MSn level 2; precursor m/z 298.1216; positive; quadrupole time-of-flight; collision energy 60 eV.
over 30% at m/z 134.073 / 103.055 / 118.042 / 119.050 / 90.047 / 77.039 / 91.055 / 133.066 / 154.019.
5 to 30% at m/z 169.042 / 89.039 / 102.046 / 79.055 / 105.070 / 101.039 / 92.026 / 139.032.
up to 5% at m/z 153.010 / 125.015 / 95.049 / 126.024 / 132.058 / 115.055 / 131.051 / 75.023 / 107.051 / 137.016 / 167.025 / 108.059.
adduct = [M+H]+
formula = C15H20ClNO3
smiles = COc1ccc(CCNC(=O)C2(O)CCCC2)c(Cl)c1
